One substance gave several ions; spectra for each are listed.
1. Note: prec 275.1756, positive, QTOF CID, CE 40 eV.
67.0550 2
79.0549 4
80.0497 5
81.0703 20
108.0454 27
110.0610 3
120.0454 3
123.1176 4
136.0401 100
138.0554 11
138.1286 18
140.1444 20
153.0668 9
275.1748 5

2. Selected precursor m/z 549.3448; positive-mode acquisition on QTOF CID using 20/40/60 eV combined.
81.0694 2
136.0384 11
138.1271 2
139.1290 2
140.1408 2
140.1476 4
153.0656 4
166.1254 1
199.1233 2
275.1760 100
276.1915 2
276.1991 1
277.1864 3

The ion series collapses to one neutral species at 274.1683 from 275.1756 as [M+H]+, 274.1688 from 549.3448 as [2M+H]+.
Question: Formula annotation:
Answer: C16H22N2O2
Question: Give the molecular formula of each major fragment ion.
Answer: from the [2M+H]+ precursor, 275.1760 C16H23N2O2+, 153.0656 C7H9N2O2+, 136.0384 C7H6NO2+
Question: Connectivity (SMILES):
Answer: c1(=O)cc(C)c(C(=O)N2C(C)CC3CCCCC32)c[nH]1
